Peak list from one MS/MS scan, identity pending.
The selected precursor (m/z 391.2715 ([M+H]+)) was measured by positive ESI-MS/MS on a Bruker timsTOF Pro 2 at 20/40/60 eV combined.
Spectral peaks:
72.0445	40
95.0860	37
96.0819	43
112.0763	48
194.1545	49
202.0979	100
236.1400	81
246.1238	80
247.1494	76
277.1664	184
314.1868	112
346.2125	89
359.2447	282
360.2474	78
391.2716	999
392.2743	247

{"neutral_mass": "390.2631", "precursor_ion": "C21H35N4O3+", "fragments": "359.2447 C20H31N4O2+, 314.1868 C18H24N3O2+, 277.1664 C14H21N4O2+", "neutral_losses": "CH4O (methanol) to 359.2447", "formula": "C21H34N4O3", "rdbe": "7", "groups": "amide, methoxy, tertiary amine, piperidine, pyrazole", "smiles": "c12cc(C(=O)N(C)C)nn1CC1(CCN(CC(OC)C3CCCC3)CC1)OC2"}
